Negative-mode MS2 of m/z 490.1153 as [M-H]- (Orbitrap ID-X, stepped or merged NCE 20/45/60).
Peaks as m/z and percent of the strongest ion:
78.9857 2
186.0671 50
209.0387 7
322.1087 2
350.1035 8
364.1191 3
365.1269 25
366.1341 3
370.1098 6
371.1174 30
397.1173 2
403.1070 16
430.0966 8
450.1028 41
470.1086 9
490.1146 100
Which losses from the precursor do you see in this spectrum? FH (hydrogen fluoride) to 470.1086. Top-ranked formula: C22H20F3N5O3S. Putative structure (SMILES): CS(=O)(=O)c1cccc(CNc2nc(Nc3ccc4c(c3)CCC(=O)N4)ncc2C(F)(F)F)c1.
